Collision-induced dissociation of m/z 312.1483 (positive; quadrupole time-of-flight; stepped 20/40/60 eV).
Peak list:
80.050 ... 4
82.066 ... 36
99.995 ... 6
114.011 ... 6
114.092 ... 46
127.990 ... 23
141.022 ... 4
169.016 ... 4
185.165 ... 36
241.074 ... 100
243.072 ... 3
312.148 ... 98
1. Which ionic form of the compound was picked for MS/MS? [M+H]+
2. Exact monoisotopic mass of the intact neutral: 311.1401
3. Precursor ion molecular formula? C15H23ClN3O2+
4. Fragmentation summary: 241.074 C11H14ClN2O2+; 185.165 C10H21N2O+; 141.022 C6H6ClN2+; 127.990 C5H3ClNO+; 114.092 C6H12NO+; 99.995 C4H3ClN+; 82.066 C5H8N+; 80.050 C5H6N+
5. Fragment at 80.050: C5H6N+
6. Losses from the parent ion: C4H9N (pyrrolidine) to 241.074
7. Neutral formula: C15H22ClN3O2
8. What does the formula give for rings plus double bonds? 6
9. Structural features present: amide; methoxy; tertiary amine; pyrrolidine; aryl chloride
10. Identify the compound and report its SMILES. COC1CC(CN2CCCC2)N(C(=O)c2cc(Cl)c[nH]2)C1
11. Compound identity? 4-chloro-2-[(2S,4S)-4-methoxy-2-[(pyrrolidin-1-yl)methyl]pyrrolidine-1-carbonyl]-1H-pyrrole
